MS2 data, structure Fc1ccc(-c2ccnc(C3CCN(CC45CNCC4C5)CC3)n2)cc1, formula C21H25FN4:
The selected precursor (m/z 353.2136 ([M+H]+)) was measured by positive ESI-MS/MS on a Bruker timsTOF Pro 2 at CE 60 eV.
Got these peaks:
ProductMz:
94.066, 96.081, 212.075, 213.082, 225.083, 226.090, 227.098, 241.114
relative abundance:
598, 501, 689, 579, 442, 476, 541, 1000
CCS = 186.8
